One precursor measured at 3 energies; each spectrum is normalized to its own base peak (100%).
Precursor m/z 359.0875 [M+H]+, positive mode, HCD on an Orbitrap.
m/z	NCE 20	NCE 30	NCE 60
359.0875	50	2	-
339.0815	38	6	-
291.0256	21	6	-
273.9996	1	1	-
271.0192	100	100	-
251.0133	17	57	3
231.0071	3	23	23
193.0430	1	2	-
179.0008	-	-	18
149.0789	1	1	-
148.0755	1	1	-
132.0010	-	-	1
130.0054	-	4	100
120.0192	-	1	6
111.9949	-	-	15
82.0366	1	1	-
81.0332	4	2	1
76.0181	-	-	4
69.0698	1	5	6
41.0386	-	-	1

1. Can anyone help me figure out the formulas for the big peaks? 339.0815 C15H14ClF2N4O+, 291.0256 C10H7ClF3N4O+, 271.0192 C10H6ClF2N4O+, 251.0133 C10H5ClFN4O+, 231.0071 C10H4ClN4O+, 111.9949 C5H3ClN+
2. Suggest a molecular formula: C15H14ClF3N4O
3. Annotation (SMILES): O=C(NC1CCCC1)c1cnn(-c2ncccc2Cl)c1C(F)(F)F
